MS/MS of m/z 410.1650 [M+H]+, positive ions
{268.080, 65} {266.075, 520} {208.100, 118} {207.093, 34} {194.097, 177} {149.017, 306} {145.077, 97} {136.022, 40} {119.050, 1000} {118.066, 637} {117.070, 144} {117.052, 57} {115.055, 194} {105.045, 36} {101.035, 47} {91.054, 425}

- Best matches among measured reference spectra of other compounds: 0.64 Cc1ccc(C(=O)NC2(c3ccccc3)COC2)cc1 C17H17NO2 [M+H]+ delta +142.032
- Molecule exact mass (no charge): 409.1572
- Molecular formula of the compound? C21H23N5O2S
- Peak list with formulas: 266.075 C15H12N3S+; 101.035 C3H5N2O2+; 91.054 C7H7+
- Ring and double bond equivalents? 13
- Resolved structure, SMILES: Cc1cccc(-c2nnc(SCC(=O)NC(=O)NC(C)C)n2-c2ccccc2)c1
- MS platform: Bruker timsTOF Pro 2
- Collision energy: 60 eV
- Collision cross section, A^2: 205.0
